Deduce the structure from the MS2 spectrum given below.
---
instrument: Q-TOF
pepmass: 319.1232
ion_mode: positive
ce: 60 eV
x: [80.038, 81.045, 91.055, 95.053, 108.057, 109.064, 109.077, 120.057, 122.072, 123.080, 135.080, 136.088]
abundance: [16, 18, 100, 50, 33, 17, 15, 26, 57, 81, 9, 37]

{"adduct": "[M+H]+", "formula": "C15H18N4O2S", "smiles": "O=S(=O)(Cc1ccccc1)N1CCN(c2cnccn2)CC1", "name": "2-(4-phenylmethanesulfonylpiperazin-1-yl)pyrazine"}
